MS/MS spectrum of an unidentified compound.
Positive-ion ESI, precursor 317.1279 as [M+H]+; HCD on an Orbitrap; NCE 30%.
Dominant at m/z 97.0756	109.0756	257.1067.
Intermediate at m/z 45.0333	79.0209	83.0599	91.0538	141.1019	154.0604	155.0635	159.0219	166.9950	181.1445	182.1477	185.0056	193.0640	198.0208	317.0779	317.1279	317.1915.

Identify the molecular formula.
C12H20N4O4S
Resolved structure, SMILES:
COCC(=O)N1CCN(S(=O)(=O)c2c(C)cnn2C)CC1
Molecule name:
1-{4-[(1,4-dimethyl-1H-pyrazol-5-yl)sulfonyl]piperazin-1-yl}-2-methoxyethan-1-one
